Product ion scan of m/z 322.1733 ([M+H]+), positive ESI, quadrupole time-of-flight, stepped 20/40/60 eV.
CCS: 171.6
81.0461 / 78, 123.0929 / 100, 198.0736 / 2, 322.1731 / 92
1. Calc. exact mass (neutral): 321.1653
2. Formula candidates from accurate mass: C17H21F2N3O (+2.4 ppm), C20H20FN3 (+5.9 ppm), C13H28N3O2PS (+6.3 ppm), C12H21F6N3 (+6.4 ppm); 24 CHNOPSFCl formulas within 10 ppm
3. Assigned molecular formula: C17H21F2N3O
4. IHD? 8
5. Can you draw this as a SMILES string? CC(C)n1ccc(CN2CC(O)CC2c2cc(F)ccc2F)n1
6. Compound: 5-(2,5-difluorophenyl)-1-{[1-(propan-2-yl)-1H-pyrazol-3-yl]methyl}pyrrolidin-3-ol
